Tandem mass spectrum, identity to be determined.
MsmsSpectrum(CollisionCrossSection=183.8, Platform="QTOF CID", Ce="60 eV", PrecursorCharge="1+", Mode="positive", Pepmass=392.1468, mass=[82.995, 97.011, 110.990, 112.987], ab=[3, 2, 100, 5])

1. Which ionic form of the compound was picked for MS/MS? [M+H]+
2. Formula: C19H25N3O2S2
3. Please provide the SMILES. CN(C)C(CNC(=O)C1CCCN(C(=O)c2cccs2)C1)c1cccs1
